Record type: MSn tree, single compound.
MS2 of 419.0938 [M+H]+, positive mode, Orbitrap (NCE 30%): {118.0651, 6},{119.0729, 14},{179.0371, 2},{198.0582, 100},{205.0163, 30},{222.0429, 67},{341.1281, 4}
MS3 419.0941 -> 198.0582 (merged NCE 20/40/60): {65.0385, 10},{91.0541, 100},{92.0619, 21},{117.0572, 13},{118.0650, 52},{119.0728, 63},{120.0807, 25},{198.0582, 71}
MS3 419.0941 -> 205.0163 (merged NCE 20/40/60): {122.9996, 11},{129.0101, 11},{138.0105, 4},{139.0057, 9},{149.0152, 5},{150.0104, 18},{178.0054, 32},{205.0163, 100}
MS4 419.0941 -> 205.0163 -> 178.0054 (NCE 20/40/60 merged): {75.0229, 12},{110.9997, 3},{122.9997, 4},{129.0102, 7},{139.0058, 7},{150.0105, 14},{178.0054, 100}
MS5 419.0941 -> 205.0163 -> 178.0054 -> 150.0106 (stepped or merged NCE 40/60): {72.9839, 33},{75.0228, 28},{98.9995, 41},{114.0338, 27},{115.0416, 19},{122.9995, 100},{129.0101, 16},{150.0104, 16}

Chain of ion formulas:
C19H20ClN4O3S+ -(C10H8ClN3O)-> C9H12NO2S+
C19H20ClN4O3S+ -(C9H14N2O2S)-> C10H6ClN2O+ -(CHN)-> C9H5ClNO+ -(CO)-> C8H5ClN+
1. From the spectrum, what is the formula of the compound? C19H19ClN4O3S
2. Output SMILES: CC(NC(=O)c1cn[nH]c1-c1ccc(Cl)cc1)c1cccc(NS(C)(=O)=O)c1
